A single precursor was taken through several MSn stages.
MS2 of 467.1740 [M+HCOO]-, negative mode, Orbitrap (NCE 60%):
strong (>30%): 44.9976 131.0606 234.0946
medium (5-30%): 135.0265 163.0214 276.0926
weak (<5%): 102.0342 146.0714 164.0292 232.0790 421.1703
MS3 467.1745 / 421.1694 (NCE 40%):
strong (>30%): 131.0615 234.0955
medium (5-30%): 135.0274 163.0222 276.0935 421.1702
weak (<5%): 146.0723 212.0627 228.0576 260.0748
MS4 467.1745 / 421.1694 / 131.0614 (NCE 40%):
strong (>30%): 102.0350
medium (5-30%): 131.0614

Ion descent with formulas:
C24H27N4O4S-, minus CH2O2 gives C23H25N4O2S-, minus C15H18N2O2S gives C8H7N2-
Empirical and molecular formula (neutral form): C23H26N4O2S. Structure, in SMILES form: Cn1c(CNC(=O)C2CCc3sc(C(=O)N4CCCC4)cc3C2)nc2ccccc21.
